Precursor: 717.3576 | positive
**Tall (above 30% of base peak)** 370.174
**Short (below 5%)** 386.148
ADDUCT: [2M+Na]+
NEUTRAL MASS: 347.1845
FORMULA: C18H25N3O4
FRAGMENTS: 370.174 C18H25N3NaO4+
INSTRUMENT: Bruker timsTOF Pro 2
COLLISION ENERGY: 20/40/60 eV combined
CCS: 270.7
